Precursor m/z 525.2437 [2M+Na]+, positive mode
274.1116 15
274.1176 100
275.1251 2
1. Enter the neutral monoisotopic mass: 251.1270
2. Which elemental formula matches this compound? C12H17N3O3
3. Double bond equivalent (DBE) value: 6
4. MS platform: Bruker timsTOF Pro 2
5. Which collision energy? 20 eV
6. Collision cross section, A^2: 225.2
